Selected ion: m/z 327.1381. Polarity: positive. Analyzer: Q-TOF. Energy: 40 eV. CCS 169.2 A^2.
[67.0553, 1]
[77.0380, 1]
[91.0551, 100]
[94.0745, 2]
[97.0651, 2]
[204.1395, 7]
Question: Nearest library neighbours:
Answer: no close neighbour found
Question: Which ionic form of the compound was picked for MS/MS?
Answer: [M+H]+
Question: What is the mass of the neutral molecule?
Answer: 326.1300
Question: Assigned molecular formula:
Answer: C15H22N2O4S
Question: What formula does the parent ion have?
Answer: C15H23N2O4S+
Question: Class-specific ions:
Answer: 91.0551 = benzyl/tropylium
Question: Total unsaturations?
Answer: 6
Question: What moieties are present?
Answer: amide, sulfonamide, benzene ring
Question: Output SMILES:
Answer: O=C(N)CC(NS(=O)(=O)Cc1ccccc1)C1CCOCC1
